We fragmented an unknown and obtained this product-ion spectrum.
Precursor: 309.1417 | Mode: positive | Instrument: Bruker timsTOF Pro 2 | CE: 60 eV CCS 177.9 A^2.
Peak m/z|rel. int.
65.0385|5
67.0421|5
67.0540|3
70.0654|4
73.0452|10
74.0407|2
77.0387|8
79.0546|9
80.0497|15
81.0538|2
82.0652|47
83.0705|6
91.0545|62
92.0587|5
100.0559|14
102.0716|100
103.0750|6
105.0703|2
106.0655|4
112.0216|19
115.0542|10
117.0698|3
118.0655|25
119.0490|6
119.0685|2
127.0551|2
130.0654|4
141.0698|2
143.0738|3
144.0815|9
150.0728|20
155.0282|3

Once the [M+H]+ adduct is accounted for, M = 309.1417 - 1.0073 = 308.1344 Da.
Of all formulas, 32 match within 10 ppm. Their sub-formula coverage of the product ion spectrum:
C9H18F2N8S +0.3 ppm, 92%
C16H18F2N2O2 +2.6 ppm, 97%
C16H21FN2OS -4.7 ppm, 95%
Best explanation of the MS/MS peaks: C16H18F2N2O2 (+2.6 ppm, RDBE 8).
Fragment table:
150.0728 C6H10F2NO+, loss of C10H9NO
118.0655 C8H8N+, loss of C8H11F2NO2
102.0716 C5H9FN+, loss of C11H10FNO2
91.0545 C7H7+, loss of C9H12F2N2O2
82.0652 C5H8N+, loss of C11H11F2NO2
Fragment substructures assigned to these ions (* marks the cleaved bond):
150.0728 *CN1CCC(OC(F)F)C1
91.0545 *c1ccc(C)cc1
82.0652 *CN1CCC(*)C1
ID: Cc1ccc(-c2cc(CN3CCC(OC(F)F)C3)on2)cc1  FORMULA: C16H18F2N2O2
